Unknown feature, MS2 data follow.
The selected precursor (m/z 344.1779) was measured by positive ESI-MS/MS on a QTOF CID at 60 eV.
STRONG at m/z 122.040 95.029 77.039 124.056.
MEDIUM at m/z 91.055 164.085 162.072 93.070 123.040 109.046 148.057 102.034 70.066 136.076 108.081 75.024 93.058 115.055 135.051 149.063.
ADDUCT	[M+H]+
FORMULA	C19H22FN3O2
SMILES	C1(NC(=O)c2cc(CCC)[nH]c(=O)c2)CCN(c2ccccc2F)C1
